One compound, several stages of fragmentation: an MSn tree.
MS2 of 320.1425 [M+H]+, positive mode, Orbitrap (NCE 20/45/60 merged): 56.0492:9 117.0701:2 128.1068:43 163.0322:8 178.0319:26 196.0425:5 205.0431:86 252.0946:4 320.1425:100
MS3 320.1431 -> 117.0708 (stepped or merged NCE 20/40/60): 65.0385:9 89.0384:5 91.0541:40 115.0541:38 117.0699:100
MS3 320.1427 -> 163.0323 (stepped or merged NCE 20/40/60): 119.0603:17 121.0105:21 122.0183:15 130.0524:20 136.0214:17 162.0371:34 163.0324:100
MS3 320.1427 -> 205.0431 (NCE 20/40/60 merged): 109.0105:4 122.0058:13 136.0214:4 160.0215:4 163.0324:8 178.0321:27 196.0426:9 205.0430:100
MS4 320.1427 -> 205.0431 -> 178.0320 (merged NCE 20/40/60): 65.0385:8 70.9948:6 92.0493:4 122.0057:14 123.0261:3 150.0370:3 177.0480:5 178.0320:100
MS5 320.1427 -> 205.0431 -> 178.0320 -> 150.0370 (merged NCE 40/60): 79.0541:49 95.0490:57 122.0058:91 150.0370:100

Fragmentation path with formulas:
C16H22N3O2S+ -(C8H15NO2)-> C8H7N2S+
C16H22N3O2S+ -(C6H13NO)-> C10H9N2OS+ -(CHN)-> C9H8NOS+ -(CO)-> C8H8NS+
Formula	C16H21N3O2S
Smiles	C1CCc2sc3nc(CN4CCOC(C)C4C)[nH]c(=O)c3c21
Name	10-[(2,3-dimethylmorpholin-4-yl)methyl]-7-thia-9,11-diazatricyclo[6.4.0.0,2,6]dodeca-1(8),2(6),9-trien-12-one
